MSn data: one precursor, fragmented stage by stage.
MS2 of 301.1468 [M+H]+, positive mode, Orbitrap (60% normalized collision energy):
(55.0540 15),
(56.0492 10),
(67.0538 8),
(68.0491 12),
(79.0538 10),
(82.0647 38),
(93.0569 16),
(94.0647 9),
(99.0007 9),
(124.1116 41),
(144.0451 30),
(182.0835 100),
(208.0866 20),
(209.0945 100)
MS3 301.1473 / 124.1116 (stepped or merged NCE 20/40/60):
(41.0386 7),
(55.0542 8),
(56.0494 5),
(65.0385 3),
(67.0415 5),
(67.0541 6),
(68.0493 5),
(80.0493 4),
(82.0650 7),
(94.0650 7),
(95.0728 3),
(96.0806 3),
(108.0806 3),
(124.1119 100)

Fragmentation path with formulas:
C16H21N4S+, minus C8H7N3S gives C8H14N+
FORMULA: C16H20N4S
SMILES: CC1CC(Nc2nc(-c3ccccc3)ns2)CN1C1CC1
